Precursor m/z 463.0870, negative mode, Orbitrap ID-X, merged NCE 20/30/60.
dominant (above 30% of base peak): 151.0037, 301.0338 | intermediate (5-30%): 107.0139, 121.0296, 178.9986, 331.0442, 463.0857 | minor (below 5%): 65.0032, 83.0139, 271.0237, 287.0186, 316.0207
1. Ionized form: [M-H]-
2. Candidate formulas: C15H27ClFN2O7PS (-1.4 ppm), C21H20O12 (-2.6 ppm), C17H17ClN8O6 (-3.6 ppm); 199 CHNOPSFCl formulas within 5 ppm
3. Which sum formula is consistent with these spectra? C21H20O12
4. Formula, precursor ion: C21H19O12-
5. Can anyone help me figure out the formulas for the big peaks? 331.0442 C16H11O8-; 301.0338 C15H9O7-; 151.0037 C7H3O4-; 121.0296 C7H5O2-; 107.0139 C6H3O2-
6. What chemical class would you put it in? Flavonoids / Flavonoid glycosides
7. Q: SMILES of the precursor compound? c1cc(-c2oc3cc(O)cc(O)c3c(=O)c2O)cc(OC2OC(CO)C(O)C(O)C2O)c1O
8. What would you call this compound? quercetin-3'-glucoside
9. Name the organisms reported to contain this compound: Gossypium hirsutum, Gossypium arboreum
